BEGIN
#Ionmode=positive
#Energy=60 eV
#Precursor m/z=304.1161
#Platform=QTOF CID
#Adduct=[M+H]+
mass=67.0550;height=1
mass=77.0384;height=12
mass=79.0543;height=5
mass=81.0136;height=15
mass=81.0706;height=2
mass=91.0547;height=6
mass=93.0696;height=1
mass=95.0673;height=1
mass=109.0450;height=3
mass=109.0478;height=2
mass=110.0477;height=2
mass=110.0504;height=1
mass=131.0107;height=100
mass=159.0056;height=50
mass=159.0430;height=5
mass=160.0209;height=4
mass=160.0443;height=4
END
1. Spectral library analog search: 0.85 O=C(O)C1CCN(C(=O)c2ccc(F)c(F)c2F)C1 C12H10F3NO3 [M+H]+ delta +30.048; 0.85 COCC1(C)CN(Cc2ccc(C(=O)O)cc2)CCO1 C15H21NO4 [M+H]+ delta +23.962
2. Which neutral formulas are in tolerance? C14H16F3NO3 (+2.0 ppm), C12H21N3O2S2 (+4.3 ppm), C8H17F3N5O2P (+5.4 ppm), C9H14F5N5O (-10.0 ppm); 44 CHNOPSFCl formulas within 10 ppm
3. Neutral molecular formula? C14H16F3NO3
4. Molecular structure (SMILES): Fc1c(F)cc(C(=O)NCC2(CCO)CCOC2)cc1F
